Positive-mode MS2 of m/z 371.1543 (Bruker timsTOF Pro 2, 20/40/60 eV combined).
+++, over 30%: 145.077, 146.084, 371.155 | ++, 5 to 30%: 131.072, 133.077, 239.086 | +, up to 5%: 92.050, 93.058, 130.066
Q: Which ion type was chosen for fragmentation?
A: [M+H]+
Q: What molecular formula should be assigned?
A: C19H22N4O2S
Q: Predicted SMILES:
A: Cc1ccc2ncc(CN3CCc4ccc(S(=O)(=O)N(C)C)cc43)n2c1
Q: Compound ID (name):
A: N,N-dimethyl-1-({6-methylimidazo[1,2-a]pyridin-3-yl}methyl)-2,3-dihydro-1H-indole-6-sulfonamide
